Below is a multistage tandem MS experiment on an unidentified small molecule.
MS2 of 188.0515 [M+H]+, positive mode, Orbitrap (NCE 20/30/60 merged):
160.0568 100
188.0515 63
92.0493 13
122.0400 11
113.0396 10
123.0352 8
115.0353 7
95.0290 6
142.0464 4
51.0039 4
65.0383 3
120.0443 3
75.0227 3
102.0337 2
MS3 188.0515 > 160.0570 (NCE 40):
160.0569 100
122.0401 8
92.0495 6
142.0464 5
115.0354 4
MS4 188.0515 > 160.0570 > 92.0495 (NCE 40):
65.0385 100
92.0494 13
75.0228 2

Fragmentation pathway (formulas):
C8H8F2NO2+ -(CO)-> C7H8F2NO+ -(CH2F2O)-> C6H6N+
Give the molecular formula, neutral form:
C8H7F2NO2
Structure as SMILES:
c1c(C(=O)O)ncc(C(F)F)c1C
State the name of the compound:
5-(Difluoromethyl)-4-methylpyridine-2-carboxylic acid
